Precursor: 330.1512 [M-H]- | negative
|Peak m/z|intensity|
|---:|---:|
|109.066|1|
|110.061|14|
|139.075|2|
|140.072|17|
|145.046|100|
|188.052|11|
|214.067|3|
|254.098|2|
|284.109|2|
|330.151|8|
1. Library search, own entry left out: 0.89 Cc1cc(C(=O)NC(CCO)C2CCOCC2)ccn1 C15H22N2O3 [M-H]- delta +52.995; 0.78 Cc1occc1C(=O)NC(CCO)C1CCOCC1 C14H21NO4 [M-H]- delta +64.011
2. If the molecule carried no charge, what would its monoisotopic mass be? 331.1584
3. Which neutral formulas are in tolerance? C19H22FNO3 (+0.3 ppm), C17H24F3NS (+1.0 ppm), C12H27F2N3OS2 (+6.4 ppm), C11H23F2N3O6 (+9.0 ppm), C14H28F3NS2 (-9.2 ppm); 40 CHNOPSFCl formulas within 10 ppm
4. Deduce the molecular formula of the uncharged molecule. C19H22FNO3
5. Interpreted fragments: 145.046 C10H6F-; 140.072 C7H10NO2-; 110.061 C6H8NO-
6. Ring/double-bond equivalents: 9
7. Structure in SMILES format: c12ccccc1c(F)ccc2C(=O)NC(CCO)C1CCOCC1
8. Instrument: Bruker timsTOF Pro 2
9. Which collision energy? 40 eV
10. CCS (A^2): 181.0
